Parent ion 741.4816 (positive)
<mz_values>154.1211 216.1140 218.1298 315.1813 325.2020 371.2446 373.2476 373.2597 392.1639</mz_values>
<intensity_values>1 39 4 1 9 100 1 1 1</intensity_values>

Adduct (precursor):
[2M+H]+
Which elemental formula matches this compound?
C21H30N4O2
Which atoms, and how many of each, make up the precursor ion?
C42H61N8O4+
Structure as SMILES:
CCOC1CC2(CCN(C(=O)c3cnc4c(c3)c(C(C)(C)C)nn4C)C2)C1
Give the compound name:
6-{3-tert-butyl-1-methyl-1H-pyrazolo[3,4-b]pyridine-5-carbonyl}-2-ethoxy-6-azaspiro[3.4]octane
Instrument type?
Bruker timsTOF Pro 2
Energy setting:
60 eV
Collision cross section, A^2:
284.7
